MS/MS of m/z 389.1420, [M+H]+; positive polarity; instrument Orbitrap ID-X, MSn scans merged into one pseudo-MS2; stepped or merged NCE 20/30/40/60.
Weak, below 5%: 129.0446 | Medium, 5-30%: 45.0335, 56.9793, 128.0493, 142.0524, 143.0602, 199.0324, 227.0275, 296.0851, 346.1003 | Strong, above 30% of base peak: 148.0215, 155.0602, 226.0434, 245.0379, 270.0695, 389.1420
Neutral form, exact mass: 388.1358
Neutral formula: C22H20N4OS
Formula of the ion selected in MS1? C22H21N4OS+
What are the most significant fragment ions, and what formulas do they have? 346.1003 C20H16N3OS+; 270.0695 C14H12N3OS+; 226.0434 C12H8N3S+; 199.0324 C11H7N2S+; 155.0602 C10H7N2+
In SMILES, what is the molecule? O=C(c1csc(-c2cc3ccccc3[nH]2)n1)N1CCN(c2ccccc2)CC1
